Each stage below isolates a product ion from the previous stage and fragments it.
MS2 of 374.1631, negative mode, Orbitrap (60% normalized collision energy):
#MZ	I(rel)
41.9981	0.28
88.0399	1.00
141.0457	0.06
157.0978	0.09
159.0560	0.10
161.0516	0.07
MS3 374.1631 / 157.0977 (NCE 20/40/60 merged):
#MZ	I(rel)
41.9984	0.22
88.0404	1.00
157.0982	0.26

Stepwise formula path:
C18H21FN5O3-, minus C11H8FN3O gives C7H13N2O2-
1. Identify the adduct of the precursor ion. [M-H]-
2. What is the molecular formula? C18H22FN5O3
3. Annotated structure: COCC(=O)N1CCN(C(=O)NCc2ccc(-n3ccnc3)c(F)c2)CC1
